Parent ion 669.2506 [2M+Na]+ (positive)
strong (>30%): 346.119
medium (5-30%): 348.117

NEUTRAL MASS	323.1304
FORMULA	C15H21N3O3S
INSTRUMENT	Bruker timsTOF Pro 2
COLLISION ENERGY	20 eV
CCS	245.8
